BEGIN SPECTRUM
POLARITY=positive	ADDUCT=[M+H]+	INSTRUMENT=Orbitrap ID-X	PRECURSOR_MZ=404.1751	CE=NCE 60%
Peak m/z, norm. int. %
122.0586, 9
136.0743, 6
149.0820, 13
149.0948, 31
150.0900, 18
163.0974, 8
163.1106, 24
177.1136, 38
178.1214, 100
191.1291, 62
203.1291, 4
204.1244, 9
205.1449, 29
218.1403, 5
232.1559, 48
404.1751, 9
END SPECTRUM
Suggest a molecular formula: C19H25N5O3S
Neutral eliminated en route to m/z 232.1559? C7H8O3S
Annotated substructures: methoxy; sulfonamide; benzene ring; piperazine
Compound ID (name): 1-{2-ETHYL-2H,3H-IMIDAZO[1,2-C]PYRIMIDIN-7-YL}-4-(3-METHOXYBENZENESULFONYL)PIPERAZINE
Please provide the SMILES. CCC1CN2C=NC(N3CCN(S(=O)(=O)c4cccc(OC)c4)CC3)=CC2=N1
